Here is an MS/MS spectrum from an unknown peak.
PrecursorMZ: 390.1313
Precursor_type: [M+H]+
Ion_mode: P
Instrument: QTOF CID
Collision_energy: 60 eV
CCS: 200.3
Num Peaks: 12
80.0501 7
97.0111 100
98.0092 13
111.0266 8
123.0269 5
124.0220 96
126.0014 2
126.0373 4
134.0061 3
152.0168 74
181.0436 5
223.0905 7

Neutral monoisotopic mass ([M+H]+): 390.1313 - 1.0073 = 389.1240 Da
Mass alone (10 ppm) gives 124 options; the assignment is C19H23N3O2S2, error +2.2 ppm, RDBE 10.
Explaining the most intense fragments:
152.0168 C7H6NOS+, loss of C12H18N2OS
124.0220 C6H6NS+, loss of C13H18N2O2S
111.0266 C6H7S+, loss of C13H17N3O2S
97.0111 C5H5S+, loss of C14H19N3O2S
80.0501 C5H6N+, loss of C14H18N2O2S2
With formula C19H23N3O2S2, the structure that explains the spectrum is CCCC(NC(=O)c1scnc1C1CC1)C(=O)N1CCc2sccc2C1.
